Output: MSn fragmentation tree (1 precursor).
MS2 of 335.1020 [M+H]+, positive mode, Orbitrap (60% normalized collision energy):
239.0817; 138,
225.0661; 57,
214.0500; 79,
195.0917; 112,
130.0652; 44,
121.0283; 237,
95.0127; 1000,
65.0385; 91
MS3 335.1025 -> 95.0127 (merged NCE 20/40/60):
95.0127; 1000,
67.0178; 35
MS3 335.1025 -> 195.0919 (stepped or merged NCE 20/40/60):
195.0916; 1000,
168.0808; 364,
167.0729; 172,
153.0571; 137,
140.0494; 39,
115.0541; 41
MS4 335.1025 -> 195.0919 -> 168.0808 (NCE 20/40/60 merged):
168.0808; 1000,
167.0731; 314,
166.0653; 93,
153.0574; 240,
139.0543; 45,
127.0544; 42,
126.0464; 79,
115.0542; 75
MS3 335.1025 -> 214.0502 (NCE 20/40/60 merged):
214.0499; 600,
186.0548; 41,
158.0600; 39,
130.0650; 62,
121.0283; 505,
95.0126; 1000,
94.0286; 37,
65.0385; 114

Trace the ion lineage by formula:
C19H15N2O4+ -(C14H12N2O2)-> C5H3O2+
C19H15N2O4+ -(C6H4O4)-> C13H11N2+ -(CHN)-> C12H10N+
C19H15N2O4+ -(C7H7NO)-> C12H8NO3+
{"formula": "C19H14N2O4", "smiles": "CN1C(=O)c2cc(NC(=O)c3ccco3)ccc2Oc2ccccc21"}
